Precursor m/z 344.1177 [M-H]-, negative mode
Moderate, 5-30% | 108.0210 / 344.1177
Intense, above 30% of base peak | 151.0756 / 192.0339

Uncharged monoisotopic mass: 345.1259. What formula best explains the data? C16H19N5O2S. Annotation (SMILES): CCCOc1ccc(OCCSc2nc3ncnc(N)c3[nH]2)cc1. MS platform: Orbitrap ID-X. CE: NCE 20%.
